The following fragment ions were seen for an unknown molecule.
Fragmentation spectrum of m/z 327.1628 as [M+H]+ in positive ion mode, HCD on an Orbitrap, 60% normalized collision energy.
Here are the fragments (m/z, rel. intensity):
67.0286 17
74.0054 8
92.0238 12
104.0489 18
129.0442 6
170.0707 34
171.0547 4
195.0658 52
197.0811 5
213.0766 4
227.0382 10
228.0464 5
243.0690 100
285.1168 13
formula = C18H22N4S
smiles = CCCN(CCC)c1nc(SC)nc(-c2ccccc2)c1C#N
